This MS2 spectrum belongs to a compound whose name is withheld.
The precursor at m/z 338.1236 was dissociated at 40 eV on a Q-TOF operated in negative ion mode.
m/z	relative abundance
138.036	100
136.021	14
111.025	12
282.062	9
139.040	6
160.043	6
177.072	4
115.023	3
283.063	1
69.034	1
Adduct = [M-H]-
Formula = C17H22FNO3S
Name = N-(7-fluoro-2,2-dimethyl-3,4-dihydro-2H-1-benzopyran-4-yl)-4-hydroxythiane-4-carboxamide
Smiles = C(=O)(NC1CC(C)(C)Oc2cc(F)ccc21)C1(O)CCSCC1
